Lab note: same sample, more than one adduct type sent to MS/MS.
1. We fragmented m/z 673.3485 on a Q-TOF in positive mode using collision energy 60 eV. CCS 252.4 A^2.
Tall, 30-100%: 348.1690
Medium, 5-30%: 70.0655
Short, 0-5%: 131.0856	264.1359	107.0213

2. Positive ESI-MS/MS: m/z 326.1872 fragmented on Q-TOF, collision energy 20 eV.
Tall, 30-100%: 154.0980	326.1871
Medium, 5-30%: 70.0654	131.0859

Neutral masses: 325.1796 from 673.3485 as [2M+Na]+, 325.1799 from 326.1872 as [M+H]+.
Formula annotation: C19H23N3O2. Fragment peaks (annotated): from the [2M+Na]+ precursor, 348.1690 C19H23N3NaO2+; 131.0856 C10H11+; 70.0655 C4H8N+. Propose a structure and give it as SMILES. Cc1nc(C2CCCN2C(=O)CC2CCCc3ccccc32)no1.
